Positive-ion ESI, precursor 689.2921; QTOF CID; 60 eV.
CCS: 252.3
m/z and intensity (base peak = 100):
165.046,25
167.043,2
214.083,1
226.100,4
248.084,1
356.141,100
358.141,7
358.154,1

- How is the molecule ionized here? [2M+Na]+
- Chemical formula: C17H23N3O2S
- Any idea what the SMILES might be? Cc1cccc(OCC(C)NC(=O)N(C)Cc2csc(C)n2)c1
